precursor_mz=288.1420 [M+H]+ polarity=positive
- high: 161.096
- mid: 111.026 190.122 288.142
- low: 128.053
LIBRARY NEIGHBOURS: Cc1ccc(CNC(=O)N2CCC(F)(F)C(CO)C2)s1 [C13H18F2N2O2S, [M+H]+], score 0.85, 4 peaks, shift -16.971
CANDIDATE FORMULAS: C11H20F3NO4 (+1.0 ppm), C17H21NOS (+1.2 ppm), C8H22ClN5O4 (-4.6 ppm); 9 CHNOPSFCl formulas within 5 ppm
FORMULA: C17H21NOS
RDBE: 8
SMILES: COc1cccc2c1CCC(NCCc1cccs1)C2
INSTRUMENT: Orbitrap ID-X
COLLISION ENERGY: 30% (normalized)
